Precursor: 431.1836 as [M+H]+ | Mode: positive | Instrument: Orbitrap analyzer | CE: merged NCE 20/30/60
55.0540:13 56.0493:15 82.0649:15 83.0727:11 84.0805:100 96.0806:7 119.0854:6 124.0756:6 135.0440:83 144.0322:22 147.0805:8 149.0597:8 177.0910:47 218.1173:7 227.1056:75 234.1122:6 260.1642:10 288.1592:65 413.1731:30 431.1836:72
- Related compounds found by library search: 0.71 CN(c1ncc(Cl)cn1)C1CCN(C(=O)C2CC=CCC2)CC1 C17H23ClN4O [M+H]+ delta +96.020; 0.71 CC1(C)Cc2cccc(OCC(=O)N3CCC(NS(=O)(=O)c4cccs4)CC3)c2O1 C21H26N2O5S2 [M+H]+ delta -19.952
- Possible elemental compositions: C28H27FOS (-0.8 ppm), C22H27ClN4O3 (-2.0 ppm), C23H27F5S (+2.2 ppm); 85 CHNOPSFCl formulas within 5 ppm
- Formula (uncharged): C22H27ClN4O3
- Substructure-indicative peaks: 84.0805 = tetrahydropyridinium (piperidine type)
- Detected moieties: amide; benzene ring; piperidine; pyrimidine; aryl chloride
- Any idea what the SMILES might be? CN(c1ncc(Cl)cn1)C1CCN(C(=O)COc2cccc3c2OC(C)(C)C3)CC1
